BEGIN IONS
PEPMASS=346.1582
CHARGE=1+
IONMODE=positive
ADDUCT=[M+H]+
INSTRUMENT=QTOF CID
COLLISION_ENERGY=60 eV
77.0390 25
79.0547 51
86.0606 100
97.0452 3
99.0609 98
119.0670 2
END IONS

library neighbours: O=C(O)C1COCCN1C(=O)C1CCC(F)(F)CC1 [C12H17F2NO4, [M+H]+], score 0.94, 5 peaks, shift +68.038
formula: C15H21F2N3O4
precursor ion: C15H22F2N3O4+
fragments: 99.0609 C6H8F+, 97.0452 C6H6F+, 86.0606 C4H8NO+, 79.0547 C6H7+, 77.0390 C6H5+
smiles: COCc1nc(C2COCCN2C(=O)C2CCCC(F)(F)C2)no1
